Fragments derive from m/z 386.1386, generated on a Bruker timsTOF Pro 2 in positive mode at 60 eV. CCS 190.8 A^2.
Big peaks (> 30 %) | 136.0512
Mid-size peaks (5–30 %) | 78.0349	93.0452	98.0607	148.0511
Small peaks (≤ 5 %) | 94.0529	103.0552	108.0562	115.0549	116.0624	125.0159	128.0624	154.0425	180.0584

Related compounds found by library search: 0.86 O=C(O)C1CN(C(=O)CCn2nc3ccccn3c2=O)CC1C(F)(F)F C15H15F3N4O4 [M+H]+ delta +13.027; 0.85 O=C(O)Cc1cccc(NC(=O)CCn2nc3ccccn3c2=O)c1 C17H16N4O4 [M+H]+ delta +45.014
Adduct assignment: [M+H]+
Which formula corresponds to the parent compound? C19H20ClN5O2
Identify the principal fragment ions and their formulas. 136.0512 C6H6N3O+, 98.0607 C5H8NO+, 93.0452 C5H5N2+
Annotated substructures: amide, secondary amine, benzene ring, pyridine, piperazine, aryl chloride
Which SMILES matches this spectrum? O=C(CCn1nc2ccccn2c1=O)N1CCNCC1c1cccc(Cl)c1
